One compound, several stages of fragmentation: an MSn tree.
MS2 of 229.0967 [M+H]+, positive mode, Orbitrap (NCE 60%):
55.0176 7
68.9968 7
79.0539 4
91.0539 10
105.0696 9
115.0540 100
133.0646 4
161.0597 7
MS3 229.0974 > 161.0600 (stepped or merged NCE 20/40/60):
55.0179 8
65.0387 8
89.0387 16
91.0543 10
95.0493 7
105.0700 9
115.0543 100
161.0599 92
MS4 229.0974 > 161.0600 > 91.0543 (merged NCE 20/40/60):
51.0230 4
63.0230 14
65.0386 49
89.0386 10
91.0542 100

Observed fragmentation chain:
C13H13N2O2+ -(C3H4N2)-> C10H9O2+ -(C3H2O2)-> C7H7+
Formula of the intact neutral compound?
C13H12N2O2
Classification:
Cinnamic acids
Enter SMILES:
O=C(O)C=Cc1ccc(Cn2ccnc2)cc1
Any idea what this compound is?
ozagrel
